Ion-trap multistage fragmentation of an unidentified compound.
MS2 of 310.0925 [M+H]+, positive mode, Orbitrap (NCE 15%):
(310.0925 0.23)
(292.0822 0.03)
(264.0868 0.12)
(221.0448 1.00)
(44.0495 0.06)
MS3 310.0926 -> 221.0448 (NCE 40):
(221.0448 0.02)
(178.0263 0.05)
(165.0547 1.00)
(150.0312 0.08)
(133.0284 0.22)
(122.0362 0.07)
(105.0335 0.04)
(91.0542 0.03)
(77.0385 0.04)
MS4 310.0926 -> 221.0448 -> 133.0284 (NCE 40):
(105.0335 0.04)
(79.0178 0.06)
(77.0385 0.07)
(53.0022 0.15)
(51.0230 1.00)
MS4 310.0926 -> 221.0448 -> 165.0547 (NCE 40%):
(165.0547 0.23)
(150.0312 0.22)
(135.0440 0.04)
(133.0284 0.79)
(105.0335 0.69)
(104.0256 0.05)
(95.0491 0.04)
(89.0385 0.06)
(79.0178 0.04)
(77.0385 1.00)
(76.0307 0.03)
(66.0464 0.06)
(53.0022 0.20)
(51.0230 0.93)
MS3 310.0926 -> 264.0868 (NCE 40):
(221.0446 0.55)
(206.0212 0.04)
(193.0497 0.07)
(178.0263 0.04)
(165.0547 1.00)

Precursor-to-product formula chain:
C14H16NO7+ -(C3H7NO2)-> C11H9O5+ -(C2O2)-> C9H9O3+
C14H16NO7+ -(CH2O2)-> C13H14NO5+
Formula: C14H15NO7
Smiles: COc1c(O)c(C)cc2oc(NC(C)C(=O)O)c(O)c(=O)c12
